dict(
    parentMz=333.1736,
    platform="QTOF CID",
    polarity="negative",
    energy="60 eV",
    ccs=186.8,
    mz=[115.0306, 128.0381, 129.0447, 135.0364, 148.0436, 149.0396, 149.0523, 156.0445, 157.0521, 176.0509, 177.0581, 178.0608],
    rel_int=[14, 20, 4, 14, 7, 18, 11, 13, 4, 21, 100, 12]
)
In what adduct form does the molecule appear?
[M-H]-
Precursor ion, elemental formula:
C17H22FN4O2-
Which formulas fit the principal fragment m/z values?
177.0581 C8H6FN4-, 157.0521 C8H5N4-, 128.0381 C8H4N2-
Which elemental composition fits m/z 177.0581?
C8H6FN4-
Elemental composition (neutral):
C17H23FN4O2
Compound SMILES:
CCCC(O)(CCC)CC(=O)Nc1ccc(-c2nc[nH]n2)cc1F
